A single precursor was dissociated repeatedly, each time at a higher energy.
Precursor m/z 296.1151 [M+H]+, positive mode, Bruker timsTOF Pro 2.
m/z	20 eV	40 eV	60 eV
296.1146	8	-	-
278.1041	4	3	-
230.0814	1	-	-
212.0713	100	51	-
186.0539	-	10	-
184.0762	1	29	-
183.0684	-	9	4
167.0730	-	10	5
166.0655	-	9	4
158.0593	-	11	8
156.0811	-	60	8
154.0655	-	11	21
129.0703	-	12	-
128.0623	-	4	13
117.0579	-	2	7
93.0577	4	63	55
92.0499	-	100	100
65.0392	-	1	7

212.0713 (C13H10NO2+) is most intense at low collision energy but is overtaken by 92.0499 (C6H6N+) at high collision energy.
Peak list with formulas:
212.0713 C13H10NO2+; 184.0762 C12H10NO+; 156.0811 C11H10N+; 154.0655 C11H8N+; 93.0577 C6H7N+; 92.0499 C6H6N+
Molecular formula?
C15H13N5O2
Translate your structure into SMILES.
O=C(Nc1nnc[nH]1)c1cccc(OCc2cccnc2)c1
Annotated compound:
3-[(pyridin-3-yl)methoxy]-N-(4H-1,2,4-triazol-3-yl)benzamide
